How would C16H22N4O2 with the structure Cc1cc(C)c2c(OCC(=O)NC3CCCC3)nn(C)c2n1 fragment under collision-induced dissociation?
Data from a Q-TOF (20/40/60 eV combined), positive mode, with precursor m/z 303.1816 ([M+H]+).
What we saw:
**Dominant (above 30% of base peak)** 303.1833 178.0986 163.0752
**Intermediate (5-30%)** 107.0734 190.0985 106.0661
**Minor (below 5%)** 177.0904 218.0938 120.0615 134.0688 121.0893
CCS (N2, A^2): 179.8
